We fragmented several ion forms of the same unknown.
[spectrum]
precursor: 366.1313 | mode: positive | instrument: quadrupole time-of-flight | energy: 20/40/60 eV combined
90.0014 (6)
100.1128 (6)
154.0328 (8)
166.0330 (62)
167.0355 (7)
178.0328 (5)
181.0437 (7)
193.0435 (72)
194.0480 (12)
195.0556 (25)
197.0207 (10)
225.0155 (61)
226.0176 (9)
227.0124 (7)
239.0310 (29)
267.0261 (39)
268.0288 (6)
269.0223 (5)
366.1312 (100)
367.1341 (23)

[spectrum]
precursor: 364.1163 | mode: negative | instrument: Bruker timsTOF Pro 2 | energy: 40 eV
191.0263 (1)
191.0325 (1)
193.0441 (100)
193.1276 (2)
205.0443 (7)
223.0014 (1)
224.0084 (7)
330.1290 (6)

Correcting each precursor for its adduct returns 365.1240 from 366.1313 as [M+H]+; 365.1236 from 364.1163 as [M-H]-.
Which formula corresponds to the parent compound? C17H23N3O2S2
Which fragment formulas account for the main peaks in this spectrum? from the [M-H]- precursor, 224.0084 C9H8N2OS2-; 193.0441 C9H9N2OS-
What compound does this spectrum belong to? N-cyclohexyl-2-[({5,6-dimethyl-4-oxo-3H,4H-thieno[2,3-d]pyrimidin-2-yl}methyl)sulfanyl]acetamide
Best-matching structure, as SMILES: Cc1sc2nc(CSCC(=O)NC3CCCCC3)[nH]c(=O)c2c1C
